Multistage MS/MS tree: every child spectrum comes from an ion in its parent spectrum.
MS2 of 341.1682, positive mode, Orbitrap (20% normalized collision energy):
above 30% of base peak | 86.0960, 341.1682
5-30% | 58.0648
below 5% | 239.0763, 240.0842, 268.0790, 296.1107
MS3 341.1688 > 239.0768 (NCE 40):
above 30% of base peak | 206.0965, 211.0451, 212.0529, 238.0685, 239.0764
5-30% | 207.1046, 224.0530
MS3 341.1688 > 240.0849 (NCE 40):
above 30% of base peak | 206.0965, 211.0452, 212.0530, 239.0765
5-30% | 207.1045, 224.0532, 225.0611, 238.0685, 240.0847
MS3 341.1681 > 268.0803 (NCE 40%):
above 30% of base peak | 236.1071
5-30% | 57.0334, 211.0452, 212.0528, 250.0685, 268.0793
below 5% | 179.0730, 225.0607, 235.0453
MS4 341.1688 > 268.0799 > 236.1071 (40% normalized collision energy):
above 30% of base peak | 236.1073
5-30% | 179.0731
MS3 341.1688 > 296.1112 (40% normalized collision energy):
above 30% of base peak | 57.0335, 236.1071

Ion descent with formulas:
C20H25N2OS+ -(C5H12NO)-> C15H13NS+
C20H25N2OS+ -(C5H11NO)-> C15H14NS+
C20H25N2OS+ -(C4H11N)-> C16H14NOS+ -(S)-> C16H14NO+
C20H25N2OS+ -(C2H7N)-> C18H18NOS+
Adduct: [M+H]+
Formula: C20H24N2OS
Smiles: CCC(=O)c1ccc2c(c1)N(CCCN(C)C)c1ccccc1S2
Name: Propionylpromazine
